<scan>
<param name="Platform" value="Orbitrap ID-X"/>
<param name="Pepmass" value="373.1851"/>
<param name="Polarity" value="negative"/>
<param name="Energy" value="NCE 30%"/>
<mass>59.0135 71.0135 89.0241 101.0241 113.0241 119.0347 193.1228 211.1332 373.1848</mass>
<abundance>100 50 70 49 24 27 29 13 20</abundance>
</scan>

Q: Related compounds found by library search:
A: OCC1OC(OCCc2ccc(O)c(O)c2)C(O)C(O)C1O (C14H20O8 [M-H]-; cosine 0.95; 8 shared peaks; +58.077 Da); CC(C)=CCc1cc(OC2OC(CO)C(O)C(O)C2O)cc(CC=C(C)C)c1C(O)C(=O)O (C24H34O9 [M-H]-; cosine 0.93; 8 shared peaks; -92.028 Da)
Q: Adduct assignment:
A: [M-H]-
Q: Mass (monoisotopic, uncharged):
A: 374.1941
Q: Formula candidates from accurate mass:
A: C19H29ClF2N2O (-3.4 ppm), C17H31ClN4OS (+4.5 ppm), C18H30O8 (-4.5 ppm); 32 CHNOPSFCl formulas within 5 ppm
Q: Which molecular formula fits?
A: C18H30O8
Q: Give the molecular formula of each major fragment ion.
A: 211.1332 C12H19O3-; 193.1228 C12H17O2-; 119.0347 C4H7O4-; 113.0241 C5H5O3-; 101.0241 C4H5O3-; 89.0241 C3H5O3-; 71.0135 C3H3O2-; 59.0135 C2H3O2-
Q: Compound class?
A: Fatty Acyls / Fatty acyl glycosides
Q: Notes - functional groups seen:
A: carboxylic acid, alcohol, glycoside
Q: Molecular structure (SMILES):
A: CCC=CCC1C(CC(=O)O)CCC1OC1OC(CO)C(O)C(O)C1O
Q: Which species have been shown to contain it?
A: Perilla frutescens
